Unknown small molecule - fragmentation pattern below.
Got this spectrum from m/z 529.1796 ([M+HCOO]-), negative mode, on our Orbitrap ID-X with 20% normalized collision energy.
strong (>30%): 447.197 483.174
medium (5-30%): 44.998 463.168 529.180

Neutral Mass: 484.1828
Precursor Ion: C26H32ClF2O7-
Fragments: 483.174 C25H30ClF2O5-; 463.168 C25H29ClFO5-; 447.197 C25H29F2O5-; 44.998 CHO2-
Neutral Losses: CH2O2 (formic acid from the adduct) to 483.174
Formula: C25H31ClF2O5
Rdbe: 9
Class: Pregnane steroids
Groups: ester; ketone; alcohol; steroid-type tetracycle
Smiles: CCC(=O)OC1(C(=O)CCl)C(C)CC2C3CC(F)C4=CC(=O)C=CC4(C)C3(F)C(O)CC21C
Name: Halobetasol propionate
